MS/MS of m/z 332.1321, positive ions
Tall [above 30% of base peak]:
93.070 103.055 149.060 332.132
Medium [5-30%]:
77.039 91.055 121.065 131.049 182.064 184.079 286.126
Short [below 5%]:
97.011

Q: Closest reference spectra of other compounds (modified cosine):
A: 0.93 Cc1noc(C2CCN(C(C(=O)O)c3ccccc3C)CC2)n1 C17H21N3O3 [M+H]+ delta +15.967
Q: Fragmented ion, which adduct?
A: [M+H]+
Q: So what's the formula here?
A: C18H21NO3S
Q: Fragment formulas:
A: 184.079 C9H14NOS+; 149.060 C9H9O2+; 121.065 C8H9O+; 103.055 C8H7+; 93.070 C7H9+
Q: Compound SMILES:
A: Cc1ccccc1C(C(=O)O)N1CC(CO)C(c2ccsc2)C1
Q: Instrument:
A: Bruker timsTOF Pro 2
Q: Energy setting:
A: stepped 20/40/60 eV
Q: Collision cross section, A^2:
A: 177.0
